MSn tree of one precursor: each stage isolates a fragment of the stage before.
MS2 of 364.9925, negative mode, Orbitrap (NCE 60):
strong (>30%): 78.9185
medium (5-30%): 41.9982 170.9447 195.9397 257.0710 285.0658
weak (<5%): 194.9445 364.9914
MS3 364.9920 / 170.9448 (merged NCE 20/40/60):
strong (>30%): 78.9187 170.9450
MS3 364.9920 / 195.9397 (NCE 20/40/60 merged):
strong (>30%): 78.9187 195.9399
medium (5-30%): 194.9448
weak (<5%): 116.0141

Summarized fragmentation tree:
C18H10BrN2O2-, minus C12H6N2O gives C6H4BrO-
adduct: [M-H]-
formula: C18H11BrN2O2
class: Organoheterocyclic compounds > Pyridines and derivatives > Phenylpyridines
smiles: N#Cc1c(-c2ccccc2)cc(-c2cc(Br)ccc2O)[nH]c1=O
name: TCS PIM-1 1
